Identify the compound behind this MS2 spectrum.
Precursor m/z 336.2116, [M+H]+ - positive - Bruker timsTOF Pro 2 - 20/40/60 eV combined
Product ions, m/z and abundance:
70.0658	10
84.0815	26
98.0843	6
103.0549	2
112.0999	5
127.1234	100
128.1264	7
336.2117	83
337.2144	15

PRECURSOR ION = C18H30N3OS+
FRAGMENTS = 127.1234 C7H15N2+; 112.0999 C6H12N2+; 98.0843 C5H10N2+; 84.0815 C5H10N+; 70.0658 C4H8N+
FORMULA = C18H29N3OS
GROUPS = amide; tertiary amine; piperazine; thiophene
SMILES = CC(C(=O)NCC1(c2cccs2)CCCC1)N1CCN(C)CC1
